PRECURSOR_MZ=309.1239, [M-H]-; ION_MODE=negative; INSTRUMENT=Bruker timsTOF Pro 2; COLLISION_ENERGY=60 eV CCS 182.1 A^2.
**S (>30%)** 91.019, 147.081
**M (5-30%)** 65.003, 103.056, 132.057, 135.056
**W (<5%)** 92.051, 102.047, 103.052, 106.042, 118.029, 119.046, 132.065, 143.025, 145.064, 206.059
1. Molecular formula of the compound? C18H18N2O3
2. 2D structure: CC1Oc2c(C(=O)Nc3cccc(C(N)=O)c3)cccc2C1C
3. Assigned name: N-(3-carbamoylphenyl)-2,3-dimethyl-2,3-dihydro-1-benzofuran-7-carboxamide
